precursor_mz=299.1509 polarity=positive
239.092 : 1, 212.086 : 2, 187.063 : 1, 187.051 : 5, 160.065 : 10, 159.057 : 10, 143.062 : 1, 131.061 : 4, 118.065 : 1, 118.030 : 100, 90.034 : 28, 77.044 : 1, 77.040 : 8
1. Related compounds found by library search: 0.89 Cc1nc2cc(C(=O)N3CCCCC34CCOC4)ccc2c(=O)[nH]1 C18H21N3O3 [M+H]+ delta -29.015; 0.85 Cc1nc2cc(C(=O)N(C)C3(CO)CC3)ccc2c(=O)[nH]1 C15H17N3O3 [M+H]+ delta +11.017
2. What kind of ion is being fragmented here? [M+H]+
3. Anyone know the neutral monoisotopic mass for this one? 298.1430
4. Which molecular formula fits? C16H18N4O2
5. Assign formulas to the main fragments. 160.065 C9H8N2O+, 159.057 C9H7N2O+, 77.040 C6H5+
6. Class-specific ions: 77.040 = phenyl
7. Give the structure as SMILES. Cc1nc2cc(C(=O)N3CC4CCC4(N)C3)ccc2c(=O)[nH]1
8. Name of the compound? rac-7-[(1R,5S)-1-amino-3-azabicyclo[3.2.0]heptane-3-carbonyl]-2-methyl-3,4-dihydroquinazolin-4-one
9. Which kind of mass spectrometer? Bruker timsTOF Pro 2
10. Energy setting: 60 eV
11. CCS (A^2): 197.1
